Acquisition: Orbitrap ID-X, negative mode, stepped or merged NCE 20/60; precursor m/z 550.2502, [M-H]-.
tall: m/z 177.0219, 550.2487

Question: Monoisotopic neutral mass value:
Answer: 551.2583
Question: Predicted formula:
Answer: C31H39Cl2N5
Question: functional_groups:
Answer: tertiary amine, benzene ring, pyridine, aryl chloride
Question: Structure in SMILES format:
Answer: CN(CCCCCCNc1ccnc2cc(Cl)ccc12)CCCCCCNc1ccnc2cc(Cl)ccc12
